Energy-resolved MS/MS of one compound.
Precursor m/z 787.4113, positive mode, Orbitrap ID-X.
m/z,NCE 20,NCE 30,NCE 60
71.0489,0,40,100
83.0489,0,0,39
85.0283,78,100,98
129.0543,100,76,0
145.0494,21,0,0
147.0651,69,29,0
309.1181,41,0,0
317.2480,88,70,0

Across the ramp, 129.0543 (C6H9O3+) is the base peak at the low end and 71.0489 (C4H7O+) at the high end.
Q: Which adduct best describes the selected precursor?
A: [M+H]+
Q: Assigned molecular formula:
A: C39H62O16
Q: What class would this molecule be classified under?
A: Steroids and steroid derivatives / Steroidal glycosides
Q: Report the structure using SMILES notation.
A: CC(=O)C1=CCC2C3CCC4CC(OC5OC(CO)C(OC6OC(C)C(O)C(O)C6O)C(O)C5OC5OC(CO)C(O)C(O)C5O)CCC4(C)C3CCC12C
